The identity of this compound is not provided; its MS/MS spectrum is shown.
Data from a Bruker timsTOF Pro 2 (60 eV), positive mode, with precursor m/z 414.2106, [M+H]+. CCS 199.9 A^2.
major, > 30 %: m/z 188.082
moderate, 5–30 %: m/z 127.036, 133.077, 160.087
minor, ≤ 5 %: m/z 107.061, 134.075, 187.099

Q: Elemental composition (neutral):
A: C22H25F2N5O
Q: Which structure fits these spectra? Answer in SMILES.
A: Cc1cc(C)n2nc(C)c(C(=O)NC3CCN(Cc4ccc(F)c(F)c4)CC3)c2n1
